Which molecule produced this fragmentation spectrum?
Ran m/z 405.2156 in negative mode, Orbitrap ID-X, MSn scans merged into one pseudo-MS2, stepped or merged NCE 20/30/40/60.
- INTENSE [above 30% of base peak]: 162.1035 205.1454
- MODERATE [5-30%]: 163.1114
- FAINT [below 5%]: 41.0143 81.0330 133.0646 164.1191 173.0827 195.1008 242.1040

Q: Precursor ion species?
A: [M-H]-
Q: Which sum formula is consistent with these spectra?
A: C21H26N8O
Q: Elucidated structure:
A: CC1c2nnc(C3CCCC3)n2CCN1C(=O)Nc1ccn(Cc2ccncc2)n1
